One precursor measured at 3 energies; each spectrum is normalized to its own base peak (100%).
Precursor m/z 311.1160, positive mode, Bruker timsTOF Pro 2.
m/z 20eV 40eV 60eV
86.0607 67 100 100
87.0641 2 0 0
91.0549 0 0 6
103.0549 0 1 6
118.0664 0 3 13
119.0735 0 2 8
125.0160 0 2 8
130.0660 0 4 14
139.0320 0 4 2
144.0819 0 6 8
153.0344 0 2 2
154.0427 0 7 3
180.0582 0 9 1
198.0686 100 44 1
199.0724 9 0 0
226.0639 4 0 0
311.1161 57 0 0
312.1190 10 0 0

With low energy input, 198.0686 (C10H13ClNO+) is the prominent product ion; with high energy input, 86.0607 (C4H8NO+) is.
ADDUCT: [M+H]+
FORMULA: C15H19ClN2O3
SMILES: O=C(C1COCCN1)N1CCOC(c2ccccc2Cl)C1
